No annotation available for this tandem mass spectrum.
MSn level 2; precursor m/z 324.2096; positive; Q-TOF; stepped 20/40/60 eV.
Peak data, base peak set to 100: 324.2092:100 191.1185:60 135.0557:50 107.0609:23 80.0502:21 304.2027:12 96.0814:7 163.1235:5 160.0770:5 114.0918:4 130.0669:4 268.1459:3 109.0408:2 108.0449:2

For [M+H]+ the neutral molecule weighs 324.2096 - 1.0073 = 323.2023.
Neutral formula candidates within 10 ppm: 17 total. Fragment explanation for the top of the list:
C17H29N3OS -2.5 ppm, 92%
C18H30NO2P +2.8 ppm, 94%
C17H26FN3O2 +4.4 ppm, 100%
C20H25N3O +7.9 ppm, 94%
Alternative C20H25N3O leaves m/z 304.2027 unexplained; C17H26FN3O2 annotates it as C17H26N3O2+.
Taking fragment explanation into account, C17H26FN3O2 ranks highest (+4.4 ppm; RDBE 6).
Reading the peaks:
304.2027 C17H26N3O2+, loss of hydrogen fluoride (FH)
268.1459 C13H19FN3O2+, loss of butene (C4H8)
163.1235 C10H15N2+, loss of C7H12FNO2
160.0770 C7H11FNO2+, loss of C10H16N2
135.0557 C7H7N2O+, loss of C10H20FNO
130.0669 C6H9FNO+, loss of C11H18N2O
114.0918 C6H12NO+, loss of C11H15FN2O
107.0609 C6H7N2+, loss of C11H20FNO2
96.0814 C6H10N+, loss of C11H17FN2O2
The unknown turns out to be {1-[5-cyclopropyl-1-(2-methylpropyl)-1H-pyrazole-4-carbonyl]-3-fluoropiperidin-3-yl}methanol; its formula is C17H26FN3O2 and its SMILES is CC(C)Cn1ncc(C(=O)N2CCCC(F)(CO)C2)c1C1CC1.
